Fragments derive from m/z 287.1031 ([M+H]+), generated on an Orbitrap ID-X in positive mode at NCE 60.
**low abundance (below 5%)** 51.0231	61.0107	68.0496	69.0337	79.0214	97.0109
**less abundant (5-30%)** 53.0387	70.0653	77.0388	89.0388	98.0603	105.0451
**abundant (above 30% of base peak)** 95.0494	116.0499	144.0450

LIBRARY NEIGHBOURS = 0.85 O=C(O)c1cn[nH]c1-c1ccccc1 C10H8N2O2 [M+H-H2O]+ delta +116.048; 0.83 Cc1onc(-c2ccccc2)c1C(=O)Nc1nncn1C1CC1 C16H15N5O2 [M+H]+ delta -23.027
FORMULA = C15H14N2O4
PRECURSOR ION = C15H15N2O4+
GROUPS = carboxylic acid, amide, benzene ring, pyrrolidine
SMILES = O=C(O)C1CCN(C(=O)c2cc(-c3ccccc3)no2)C1
